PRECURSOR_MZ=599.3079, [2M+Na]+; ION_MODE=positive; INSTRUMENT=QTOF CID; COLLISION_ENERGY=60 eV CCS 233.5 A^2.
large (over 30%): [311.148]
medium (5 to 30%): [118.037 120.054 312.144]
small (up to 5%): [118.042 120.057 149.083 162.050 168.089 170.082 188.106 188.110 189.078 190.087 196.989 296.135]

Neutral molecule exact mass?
288.1586
What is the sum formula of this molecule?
C15H20N4O2
Formula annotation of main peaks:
311.148 C15H20N4NaO2+, 120.054 C4H7N3Na+, 118.037 C4H5N3Na+
Inferred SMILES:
Cc1ccc(OCCNC(=O)NCc2cc[nH]n2)c(C)c1
